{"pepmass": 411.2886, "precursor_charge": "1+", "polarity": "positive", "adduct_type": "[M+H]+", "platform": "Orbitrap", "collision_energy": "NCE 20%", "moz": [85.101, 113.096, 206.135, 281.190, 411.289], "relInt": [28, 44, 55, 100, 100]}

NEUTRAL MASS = 410.2821
FRAGMENTS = 281.190 C20H25O+; 113.096 C7H13O+; 85.101 C6H13+
FORMULA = C27H38O3
GROUPS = ester; ketone; alkyne; steroid-type tetracycle
SMILES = C#CC1(OC(=O)CCCCCC)CCC2C3CCC4=CC(=O)CCC4C3CCC21C
NAME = norethisteroneenanthate
